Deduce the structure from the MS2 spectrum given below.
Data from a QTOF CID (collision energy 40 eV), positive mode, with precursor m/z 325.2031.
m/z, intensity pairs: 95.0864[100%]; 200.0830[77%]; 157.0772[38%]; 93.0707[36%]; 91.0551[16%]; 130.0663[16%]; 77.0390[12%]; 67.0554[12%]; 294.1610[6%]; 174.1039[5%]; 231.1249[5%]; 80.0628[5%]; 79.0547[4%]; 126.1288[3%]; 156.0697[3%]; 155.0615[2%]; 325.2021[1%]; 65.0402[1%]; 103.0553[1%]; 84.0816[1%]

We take [M+H]+, so the intact neutral weighs 325.2031 - 1.0073 = 324.1958 Da.
formula_candidates=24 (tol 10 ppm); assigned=C19H24N4O; error=+2.5 ppm; rdbe=10
Fragment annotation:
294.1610 C18H20N3O+, loss of methylamine (CH5N)
200.0830 C11H10N3O+, loss of C8H15N
174.1039 C10H12N3+, loss of C9H13NO
157.0772 C10H9N2+, loss of C9H16N2O
95.0864 C7H11+, loss of C12H14N4O
93.0707 C7H9+, loss of C12H16N4O
91.0551 C7H7+, loss of C12H18N4O; benzyl/tropylium
77.0390 C6H5+, loss of C13H20N4O; phenyl
67.0554 C5H7+, loss of C14H18N4O
For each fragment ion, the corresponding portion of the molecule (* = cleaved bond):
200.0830 *C(=O)NCc1ccccc1-n1ccnc1
174.1039 *NCc1ccccc1-n1ccnc1
157.0772 *Cc1ccccc1-n1ccnc1
95.0864 *C(C1CC1)C1CC1
Everything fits CN(C(=O)NCc1ccccc1-n1ccnc1)C(C1CC1)C1CC1, a C19H24N4O molecule.
